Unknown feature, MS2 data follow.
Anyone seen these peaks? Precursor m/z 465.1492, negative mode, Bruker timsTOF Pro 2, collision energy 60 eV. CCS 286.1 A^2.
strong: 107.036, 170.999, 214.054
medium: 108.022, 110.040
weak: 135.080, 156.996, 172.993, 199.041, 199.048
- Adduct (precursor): [M+HCOO]-
- What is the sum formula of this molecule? C21H25FN2O4S
- Translate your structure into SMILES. CCCOc1ccc(S(=O)(=O)N2CCC(C(=O)Nc3ccc(F)cc3)CC2)cc1
